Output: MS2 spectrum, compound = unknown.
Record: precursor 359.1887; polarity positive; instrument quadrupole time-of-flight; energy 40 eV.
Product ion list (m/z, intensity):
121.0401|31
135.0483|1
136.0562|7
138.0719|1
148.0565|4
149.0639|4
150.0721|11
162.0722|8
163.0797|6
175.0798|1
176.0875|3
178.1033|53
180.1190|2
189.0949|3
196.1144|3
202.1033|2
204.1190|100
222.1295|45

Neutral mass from [M+H]+: 359.1887 - 1.0073 = 358.1814 Da.
There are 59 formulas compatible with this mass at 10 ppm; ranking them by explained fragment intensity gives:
C19H23FN4O2 +2.6 ppm, 100%
C12H20F2N10O +6.9 ppm, 100%
C16H24F2N4O3 -0.6 ppm, 99%
C14H24ClFN8 +5.0 ppm, 99%
Explained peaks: C19H23FN4O2 ties C12H20F2N10O. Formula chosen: C19H23FN4O2 (+2.6 ppm, RDBE 10).
Assigned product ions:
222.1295 C13H17FNO+, loss of C6H7N3O
204.1190 C13H15FN+, loss of C6H9N3O2
178.1033 C11H13FN+, loss of C8H11N3O2
162.0722 C10H9FN+, loss of C9H15N3O2
150.0721 C9H9FN+, loss of C10H15N3O2
136.0562 C8H7FN+, loss of C11H17N3O2
121.0401 C6H5N2O+, loss of C13H19FN2O
Annotated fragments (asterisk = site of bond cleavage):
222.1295 *C(C)c1cc(F)ccc1N1CCC(O)CC1
204.1190 *C1CCN(c2ccc(F)cc2C(*)C)CC1
178.1033 *c1cc(F)ccc1N1CCC(*)CC1
136.0562 *NC(C)c1cc(F)ccc1*
Identified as n1cccc(NC(=O)NC(C)c2cc(F)ccc2N2CCC(O)CC2)c1 (molecular formula C19H23FN4O2).
